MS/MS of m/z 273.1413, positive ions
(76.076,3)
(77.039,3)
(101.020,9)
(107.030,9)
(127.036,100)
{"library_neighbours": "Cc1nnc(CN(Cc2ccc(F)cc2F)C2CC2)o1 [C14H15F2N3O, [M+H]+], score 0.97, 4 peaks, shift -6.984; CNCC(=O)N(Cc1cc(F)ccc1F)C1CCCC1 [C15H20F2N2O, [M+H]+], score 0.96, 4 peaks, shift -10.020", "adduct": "[M+H]+", "neutral_mass": "272.1336", "candidate_formulas": "C14H22FO2P (-0.4 ppm), C13H18F2N2O2 (+1.4 ppm), C15H25ClS (-9.3 ppm); 18 CHNOPSFCl formulas within 10 ppm", "formula": "C13H18F2N2O2", "precursor_ion": "C13H19F2N2O2+", "smiles": "CC(CO)NC(=O)NCC(C)c1ccc(F)c(F)c1", "name": "1-[2-(3,4-difluorophenyl)propyl]-3-(1-hydroxypropan-2-yl)urea", "instrument": "Bruker timsTOF Pro 2", "collision_energy": "60 eV", "ccs": "155.9"}
